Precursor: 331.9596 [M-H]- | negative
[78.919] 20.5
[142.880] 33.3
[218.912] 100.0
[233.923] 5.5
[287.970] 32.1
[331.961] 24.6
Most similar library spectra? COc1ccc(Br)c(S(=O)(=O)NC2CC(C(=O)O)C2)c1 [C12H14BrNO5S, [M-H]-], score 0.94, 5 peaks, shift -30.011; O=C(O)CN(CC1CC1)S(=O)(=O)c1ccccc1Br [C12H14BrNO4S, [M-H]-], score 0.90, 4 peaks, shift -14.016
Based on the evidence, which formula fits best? C11H12BrNO4S
Formula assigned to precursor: C11H11BrNO4S-
Compound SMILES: O=C(O)C1CC(NS(=O)(=O)c2ccccc2Br)C1
Common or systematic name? 3-(2-bromobenzenesulfonamido)cyclobutane-1-carboxylic acid
MS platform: Bruker timsTOF Pro 2
Which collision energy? 20 eV
CCS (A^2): 161.4
